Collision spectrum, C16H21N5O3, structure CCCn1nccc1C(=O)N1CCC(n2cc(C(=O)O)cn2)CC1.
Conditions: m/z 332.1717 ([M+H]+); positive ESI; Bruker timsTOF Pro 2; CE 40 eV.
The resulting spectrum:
moderate, 5-30% at m/z 124.0510 [C5H6N3O+]	137.0713 [C7H9N2O+]	178.0979 [C9H12N3O+].
major, 30-100% at m/z 84.0815 [C5H10N+]	95.0245 [C4H3N2O+].
